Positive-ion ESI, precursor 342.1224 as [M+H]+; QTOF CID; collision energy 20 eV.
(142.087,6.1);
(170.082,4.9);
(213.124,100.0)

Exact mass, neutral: 341.1142. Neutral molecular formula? C15H20ClN3O4. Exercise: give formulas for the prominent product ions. 213.124 C10H17N2O3+; 170.082 C8H12NO3+; 142.087 C7H12NO2+. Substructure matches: amide; lactam; alcohol; pyridine; aryl chloride. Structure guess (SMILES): O=C(CN1CCCCC(O)C1=O)NCCOc1ccc(Cl)cn1.
